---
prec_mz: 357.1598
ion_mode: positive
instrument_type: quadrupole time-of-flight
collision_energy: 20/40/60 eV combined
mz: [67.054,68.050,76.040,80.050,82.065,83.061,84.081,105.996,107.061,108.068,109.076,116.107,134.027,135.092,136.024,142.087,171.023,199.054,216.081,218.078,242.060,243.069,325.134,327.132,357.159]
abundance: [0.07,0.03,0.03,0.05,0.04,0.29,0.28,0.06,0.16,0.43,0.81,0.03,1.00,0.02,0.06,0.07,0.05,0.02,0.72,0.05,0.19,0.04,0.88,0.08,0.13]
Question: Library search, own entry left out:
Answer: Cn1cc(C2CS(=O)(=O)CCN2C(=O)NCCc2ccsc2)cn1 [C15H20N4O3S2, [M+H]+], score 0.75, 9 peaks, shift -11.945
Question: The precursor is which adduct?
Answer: [M+H]+
Question: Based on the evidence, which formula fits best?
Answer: C15H24N4O4S
Question: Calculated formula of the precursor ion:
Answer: C15H25N4O4S+
Question: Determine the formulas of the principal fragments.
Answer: 325.134 C14H21N4O3S+; 216.081 C8H14N3O2S+; 134.027 C4H8NO2S+; 109.076 C6H9N2+; 108.068 C6H8N2+
Question: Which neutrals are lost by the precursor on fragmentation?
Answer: CH4O (methanol) to 325.134
Question: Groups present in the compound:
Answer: sulfone, methoxy, urea, pyrazole
Question: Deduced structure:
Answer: C1CC(CNC(=O)N2CCS(=O)(=O)CC2c2cnn(C)c2)(OC)C1
